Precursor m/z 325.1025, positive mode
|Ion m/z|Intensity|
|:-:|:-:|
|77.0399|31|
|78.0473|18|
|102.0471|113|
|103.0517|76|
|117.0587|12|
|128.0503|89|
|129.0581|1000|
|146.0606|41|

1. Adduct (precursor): [M+H]+
2. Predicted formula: C15H17FN2O3S
3. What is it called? [3-fluoro-1-(quinoline-5-sulfonyl)piperidin-3-yl]methanol
4. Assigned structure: c12cccnc1cccc2S(=O)(=O)N1CCCC(F)(CO)C1
5. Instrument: Bruker timsTOF Pro 2
6. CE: 60 eV
7. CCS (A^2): 169.3
